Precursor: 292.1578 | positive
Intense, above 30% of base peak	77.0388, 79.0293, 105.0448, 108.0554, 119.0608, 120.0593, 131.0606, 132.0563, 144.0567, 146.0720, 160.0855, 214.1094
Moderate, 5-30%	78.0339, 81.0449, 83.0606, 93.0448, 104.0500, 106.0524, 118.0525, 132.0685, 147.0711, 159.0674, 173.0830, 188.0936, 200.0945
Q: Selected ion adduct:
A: [M+H]+
Q: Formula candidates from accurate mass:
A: C11H19F2N5O2 (-0.5 ppm), C14H18FN5O (+3.4 ppm), C8H20F3N5O3 (-4.5 ppm), C17H17N5 (+7.3 ppm), C11H22FN5OS (-8.2 ppm); 16 CHNOPSFCl formulas within 10 ppm
Q: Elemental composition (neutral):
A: C14H18FN5O
Q: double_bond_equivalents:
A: 8
Q: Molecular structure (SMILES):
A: Cc1ccn(-c2ccc(N3CCCC(F)(CO)C3)nn2)n1
Q: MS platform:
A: Bruker timsTOF Pro 2
Q: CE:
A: 60 eV
Q: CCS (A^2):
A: 166.7
